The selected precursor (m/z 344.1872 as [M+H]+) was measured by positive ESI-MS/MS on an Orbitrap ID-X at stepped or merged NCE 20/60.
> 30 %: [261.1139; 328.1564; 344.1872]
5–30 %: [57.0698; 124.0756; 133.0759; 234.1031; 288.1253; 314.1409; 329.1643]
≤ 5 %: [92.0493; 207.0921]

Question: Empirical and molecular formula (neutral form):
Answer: C21H21N5
Question: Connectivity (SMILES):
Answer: Cc1cccc(-c2[nH]c(C(C)(C)C)nc2-c2ccc3nccnc3c2)n1
